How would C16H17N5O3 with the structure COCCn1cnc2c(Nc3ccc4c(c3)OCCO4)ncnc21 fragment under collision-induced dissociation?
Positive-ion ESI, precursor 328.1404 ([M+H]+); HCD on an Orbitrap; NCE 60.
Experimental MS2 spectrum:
270.0990	100	C13H12N5O2+
214.0725	62	C10H8N5O+
59.0490	36	C3H7O+
186.0775	32
242.0675	24	C11H8N5O2+
328.1407	10	C16H18N5O3+
228.0882	9	C11H10N5O+
244.1195	9
272.1146	7	C13H14N5O2+
200.0932	7
226.0724	6	C11H8N5O+
151.0626	6	C8H9NO2+
198.0774	5	C10H8N5+
240.0881	4	C12H10N5O+
296.1147	4	C15H14N5O2+
212.0933	3	C11H10N5+
284.1148	3	C14H14N5O2+
177.0658	2
282.0989	2	C14H12N5O2+
300.1092	2	C14H14N5O3+
